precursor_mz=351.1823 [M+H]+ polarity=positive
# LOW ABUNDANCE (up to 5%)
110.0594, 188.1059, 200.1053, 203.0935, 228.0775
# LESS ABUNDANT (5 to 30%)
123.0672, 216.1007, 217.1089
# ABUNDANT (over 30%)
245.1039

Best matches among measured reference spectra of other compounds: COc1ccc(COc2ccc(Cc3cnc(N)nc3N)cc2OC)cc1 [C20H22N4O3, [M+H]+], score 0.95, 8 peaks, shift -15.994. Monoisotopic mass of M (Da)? 350.1743. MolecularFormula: C20H22N4O2. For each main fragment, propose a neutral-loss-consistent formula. 245.1039 C12H13N4O2+, 217.1089 C11H13N4O+, 123.0672 C5H7N4+. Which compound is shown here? 5-({3-methoxy-4-[(4-methylphenyl)methoxy]phenyl}methyl)pyrimidine-2,4-diamine. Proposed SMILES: COc1cc(Cc2cnc(N)nc2N)ccc1OCc1ccc(C)cc1. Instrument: Bruker timsTOF Pro 2. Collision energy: 40 eV. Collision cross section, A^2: 192.5.
